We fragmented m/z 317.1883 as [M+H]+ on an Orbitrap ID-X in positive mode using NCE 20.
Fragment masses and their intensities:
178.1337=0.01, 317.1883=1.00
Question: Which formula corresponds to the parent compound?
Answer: C16H21FN6
Question: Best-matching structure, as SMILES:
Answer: CC(C)(C)c1ccc(N2CCN(c3ncc(F)cn3)CC2)nn1
